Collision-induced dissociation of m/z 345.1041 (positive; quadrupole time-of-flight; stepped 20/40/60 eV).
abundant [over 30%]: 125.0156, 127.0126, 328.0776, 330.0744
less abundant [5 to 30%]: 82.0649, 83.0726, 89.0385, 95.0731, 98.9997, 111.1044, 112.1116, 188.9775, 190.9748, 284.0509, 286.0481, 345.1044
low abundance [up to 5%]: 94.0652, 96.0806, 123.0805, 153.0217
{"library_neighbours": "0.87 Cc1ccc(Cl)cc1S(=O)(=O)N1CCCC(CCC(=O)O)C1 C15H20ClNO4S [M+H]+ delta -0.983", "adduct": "[M+H]+", "candidate_formulas": "C15H21ClN2O3S (+2.0 ppm), C13H20N4O3S2 (-2.5 ppm), C11H11F3N8O2 (+3.2 ppm), C10H13FN8O5 (-7.2 ppm); 97 CHNOPSFCl formulas within 10 ppm", "formula": "C15H21ClN2O3S", "diagnostic_ions": "125.0156 = chlorobenzyl", "groups": "amide, sulfonamide, benzene ring, aryl chloride", "name": "2-[1-(4-chloro-2-methylbenzenesulfonyl)azepan-4-yl]acetamide", "smiles": "Cc1cc(Cl)ccc1S(=O)(=O)N1CCCC(CC(N)=O)CC1"}
